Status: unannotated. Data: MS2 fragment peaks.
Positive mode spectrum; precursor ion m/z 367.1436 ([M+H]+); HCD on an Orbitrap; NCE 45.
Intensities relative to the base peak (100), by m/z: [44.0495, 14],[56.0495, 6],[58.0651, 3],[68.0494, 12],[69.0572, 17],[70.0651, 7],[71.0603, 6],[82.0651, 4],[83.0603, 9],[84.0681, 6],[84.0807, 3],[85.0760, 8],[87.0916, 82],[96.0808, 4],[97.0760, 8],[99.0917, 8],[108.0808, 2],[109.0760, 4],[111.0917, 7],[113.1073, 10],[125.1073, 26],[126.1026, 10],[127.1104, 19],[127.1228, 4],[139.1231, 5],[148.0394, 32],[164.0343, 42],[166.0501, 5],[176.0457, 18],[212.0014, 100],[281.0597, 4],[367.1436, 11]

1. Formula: C16H22N4O4S
2. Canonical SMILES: Cn1c(=O)oc2cc(S(=O)(=O)N3CCC(N4CCNCC4)C3)ccc21
